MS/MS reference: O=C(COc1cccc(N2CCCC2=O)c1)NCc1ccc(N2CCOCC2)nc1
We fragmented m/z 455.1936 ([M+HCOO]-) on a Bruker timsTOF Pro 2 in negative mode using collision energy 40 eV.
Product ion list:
163.087	19	C9H11N2O-
175.086	3	C10H11N2O-
176.072	38	C10H10NO2-
187.087	17	C11H11N2O-
233.093	6	C12H13N2O3-
351.184	100	C20H23N4O2-
